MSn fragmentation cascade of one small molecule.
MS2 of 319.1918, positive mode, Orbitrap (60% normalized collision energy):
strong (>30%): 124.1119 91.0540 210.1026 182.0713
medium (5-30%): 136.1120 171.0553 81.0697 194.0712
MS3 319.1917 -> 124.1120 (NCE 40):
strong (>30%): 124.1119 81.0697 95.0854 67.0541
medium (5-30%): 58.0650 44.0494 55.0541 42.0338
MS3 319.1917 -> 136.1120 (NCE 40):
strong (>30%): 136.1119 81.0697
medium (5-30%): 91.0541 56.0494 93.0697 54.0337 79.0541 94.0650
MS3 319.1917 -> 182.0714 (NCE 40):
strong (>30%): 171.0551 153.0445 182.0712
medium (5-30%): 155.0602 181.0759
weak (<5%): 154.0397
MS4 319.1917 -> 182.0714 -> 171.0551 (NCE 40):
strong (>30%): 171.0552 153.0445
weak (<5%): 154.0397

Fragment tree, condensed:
C20H23N4+ -(C12H9N3)-> C8H14N+
C20H23N4+ -(C11H9N3)-> C9H14N+
C20H23N4+ -(C9H15N)-> C11H8N3+
- Identify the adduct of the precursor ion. [M+H]+
- Best-fit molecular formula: C20H22N4
- Annotated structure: N#Cc1cc(N2CC(N3CC4CCCC4C3)C2)nc2ccccc12
